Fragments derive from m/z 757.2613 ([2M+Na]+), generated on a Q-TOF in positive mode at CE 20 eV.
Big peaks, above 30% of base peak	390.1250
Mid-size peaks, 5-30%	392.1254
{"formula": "C20H21N3O2S"}
